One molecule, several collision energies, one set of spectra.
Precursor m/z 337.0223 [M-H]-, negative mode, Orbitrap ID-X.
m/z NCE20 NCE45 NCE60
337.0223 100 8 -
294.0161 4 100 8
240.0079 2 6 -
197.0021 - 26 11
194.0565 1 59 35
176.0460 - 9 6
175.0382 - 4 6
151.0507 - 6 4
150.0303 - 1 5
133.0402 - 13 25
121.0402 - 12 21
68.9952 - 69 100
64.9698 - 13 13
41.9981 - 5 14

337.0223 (C10H8F3N4O4S-) rules the low-energy spectrum, and 68.9952 (CF3-) rules the high-energy one.
- Major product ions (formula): 68.9952 CF3-, 64.9698 HO2S-, 41.9981 CNO-
- Predicted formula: C10H9F3N4O4S
- Structure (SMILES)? Cn1c(=O)[nH]c(=O)c2cc(S(=O)(=O)NCC(F)(F)F)cnc21
